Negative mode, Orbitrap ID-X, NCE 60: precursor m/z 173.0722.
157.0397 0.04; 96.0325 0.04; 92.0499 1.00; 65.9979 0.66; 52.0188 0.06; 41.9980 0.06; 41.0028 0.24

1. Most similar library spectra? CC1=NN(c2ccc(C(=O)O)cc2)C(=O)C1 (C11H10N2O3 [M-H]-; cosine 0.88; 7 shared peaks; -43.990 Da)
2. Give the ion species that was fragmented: [M-H]-
3. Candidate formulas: C10H10N2O (+0.9 ppm)
4. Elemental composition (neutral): C10H10N2O
5. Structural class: Azolines / Pyrazolines
6. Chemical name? edaravone
7. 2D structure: CC1=NN(c2ccccc2)C(=O)C1
8. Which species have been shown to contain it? Homo sapiens
